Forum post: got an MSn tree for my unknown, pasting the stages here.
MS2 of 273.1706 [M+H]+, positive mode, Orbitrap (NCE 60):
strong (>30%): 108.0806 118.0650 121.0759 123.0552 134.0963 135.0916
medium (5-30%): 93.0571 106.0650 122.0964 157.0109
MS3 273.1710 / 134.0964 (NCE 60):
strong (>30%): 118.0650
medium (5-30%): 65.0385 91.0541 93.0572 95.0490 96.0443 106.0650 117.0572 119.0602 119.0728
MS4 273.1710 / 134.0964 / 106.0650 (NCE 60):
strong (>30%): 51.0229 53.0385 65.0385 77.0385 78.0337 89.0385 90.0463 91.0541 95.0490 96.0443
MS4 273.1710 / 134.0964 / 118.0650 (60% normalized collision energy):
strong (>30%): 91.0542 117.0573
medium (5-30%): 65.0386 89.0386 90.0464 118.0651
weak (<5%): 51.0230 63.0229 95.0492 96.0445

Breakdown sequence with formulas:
C15H21N4O+, minus C6H9N3O gives C9H12N+, minus C2H4 gives C7H8N+
C15H21N4O+, minus C6H9N3O gives C9H12N+, minus CH4 gives C8H8N+
Formula	C15H20N4O
Smiles	CCc1cnccc1C(C)NC(=O)c1cc(C)nn1C
